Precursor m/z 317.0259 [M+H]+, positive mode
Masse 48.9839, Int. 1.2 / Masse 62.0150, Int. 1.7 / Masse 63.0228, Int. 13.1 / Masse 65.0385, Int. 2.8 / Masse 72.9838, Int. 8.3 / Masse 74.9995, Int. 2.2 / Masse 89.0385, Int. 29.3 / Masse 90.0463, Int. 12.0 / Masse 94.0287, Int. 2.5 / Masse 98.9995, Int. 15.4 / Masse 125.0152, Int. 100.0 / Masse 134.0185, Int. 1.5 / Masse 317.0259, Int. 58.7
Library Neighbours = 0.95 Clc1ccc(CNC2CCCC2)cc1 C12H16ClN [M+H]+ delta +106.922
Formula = C14H9ClN4OS
Fragments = 125.0152 C7H6Cl+, 90.0463 C7H6+, 89.0385 C7H5+
Diagnostic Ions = 125.0152 = chlorobenzyl
Smiles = Clc1ccc(Cc2nn3c(-c4ccco4)nnc3s2)cc1
Instrument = Orbitrap ID-X, MSn scans merged into one pseudo-MS2
Collision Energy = merged NCE 20/40/45/60
